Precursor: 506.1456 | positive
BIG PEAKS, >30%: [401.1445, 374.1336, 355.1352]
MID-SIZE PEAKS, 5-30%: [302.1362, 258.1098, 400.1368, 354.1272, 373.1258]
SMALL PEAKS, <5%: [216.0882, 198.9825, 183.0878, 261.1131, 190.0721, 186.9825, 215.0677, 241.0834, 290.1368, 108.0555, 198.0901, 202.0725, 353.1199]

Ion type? [M+H]+. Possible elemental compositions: C26H21F2N5O2S (-0.2 ppm), C20H20F5N5O5 (-0.3 ppm), C15H23F4N7O6S (+3.3 ppm), C16H28ClF3N7O2PS (-4.0 ppm); 216 CHNOPSFCl formulas within 5 ppm. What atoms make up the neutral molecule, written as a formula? C26H21F2N5O2S. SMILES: Cn1cc(-c2ccc3c(c2)ncn3-c2cc(NS(=O)(=O)C3CC3)cc(-c3ccc(F)cc3F)c2)cn1. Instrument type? Orbitrap ID-X. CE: NCE 60%.
